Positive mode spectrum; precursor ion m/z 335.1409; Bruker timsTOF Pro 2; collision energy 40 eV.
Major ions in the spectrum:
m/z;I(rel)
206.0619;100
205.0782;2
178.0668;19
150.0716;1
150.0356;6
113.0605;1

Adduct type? [M+H]+. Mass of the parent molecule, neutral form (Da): 334.1329. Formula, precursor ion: C17H20FN2O4+. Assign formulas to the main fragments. 206.0619 C11H9FNO2+, 178.0668 C10H9FNO+, 150.0356 C8H5FNO+. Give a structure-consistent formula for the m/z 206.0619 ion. C11H9FNO2+. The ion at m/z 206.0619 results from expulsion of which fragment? C6H11NO2. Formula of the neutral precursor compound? C17H19FN2O4. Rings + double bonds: 9. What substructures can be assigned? carboxylic acid; amide; lactam; benzene ring; aryl fluoride. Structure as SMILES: CC(NC(=O)c1cc(N2CCCC2=O)ccc1F)(C(=O)O)C1CC1.
